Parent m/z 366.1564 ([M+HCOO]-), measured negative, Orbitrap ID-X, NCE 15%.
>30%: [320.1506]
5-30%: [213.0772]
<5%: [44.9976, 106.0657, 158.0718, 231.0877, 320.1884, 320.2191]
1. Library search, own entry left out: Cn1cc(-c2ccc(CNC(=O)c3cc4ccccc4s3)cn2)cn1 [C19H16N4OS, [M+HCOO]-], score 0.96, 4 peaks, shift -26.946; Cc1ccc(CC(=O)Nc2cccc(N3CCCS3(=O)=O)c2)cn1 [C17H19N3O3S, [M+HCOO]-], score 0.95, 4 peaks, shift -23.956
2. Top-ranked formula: C18H19N5O
3. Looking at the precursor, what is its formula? C19H20N5O3-
4. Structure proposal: Cc1ccccc1NC(=O)NCc1cc(-c2ccncc2)nn1C
